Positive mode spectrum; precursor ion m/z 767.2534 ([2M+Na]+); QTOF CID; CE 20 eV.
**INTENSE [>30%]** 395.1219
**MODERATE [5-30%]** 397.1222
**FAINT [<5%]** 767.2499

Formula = C17H22F2N2O3S
Rdbe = 7
